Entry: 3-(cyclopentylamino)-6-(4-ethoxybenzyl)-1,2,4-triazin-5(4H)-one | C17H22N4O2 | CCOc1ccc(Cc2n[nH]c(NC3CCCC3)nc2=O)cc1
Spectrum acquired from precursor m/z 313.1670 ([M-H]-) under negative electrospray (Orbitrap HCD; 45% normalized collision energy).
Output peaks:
++ 5 to 30%: [245.1049; 109.0771; 283.1208; 131.0378; 145.0410]
+++ over 30%: [284.1286; 313.1678; 215.0578]
